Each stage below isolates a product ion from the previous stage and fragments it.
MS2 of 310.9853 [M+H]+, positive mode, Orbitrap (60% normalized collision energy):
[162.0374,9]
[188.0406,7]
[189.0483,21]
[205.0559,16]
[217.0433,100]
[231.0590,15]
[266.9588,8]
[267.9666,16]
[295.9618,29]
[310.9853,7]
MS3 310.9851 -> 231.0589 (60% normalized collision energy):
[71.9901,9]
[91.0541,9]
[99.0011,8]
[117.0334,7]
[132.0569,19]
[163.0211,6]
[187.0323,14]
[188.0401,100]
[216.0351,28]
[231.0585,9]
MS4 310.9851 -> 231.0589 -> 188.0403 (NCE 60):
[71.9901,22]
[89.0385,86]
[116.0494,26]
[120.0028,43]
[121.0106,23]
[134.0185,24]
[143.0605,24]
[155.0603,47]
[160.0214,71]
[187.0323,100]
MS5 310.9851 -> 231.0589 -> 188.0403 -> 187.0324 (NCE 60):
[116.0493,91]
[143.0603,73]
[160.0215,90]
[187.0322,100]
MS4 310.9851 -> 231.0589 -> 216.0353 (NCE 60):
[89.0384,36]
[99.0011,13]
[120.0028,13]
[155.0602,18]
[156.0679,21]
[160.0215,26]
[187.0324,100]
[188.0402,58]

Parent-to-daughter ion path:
C12H12BrN2OS+ -(BrH)-> C12H11N2OS+ -(C2H3O)-> C10H8N2S+ -(H)-> C10H7N2S+
C12H12BrN2OS+ -(BrH)-> C12H11N2OS+ -(CH3)-> C11H8N2OS+
formula: C12H11BrN2OS
smiles: O(C)c1ccc(C2=CSC3=NCCN23)cc1Br
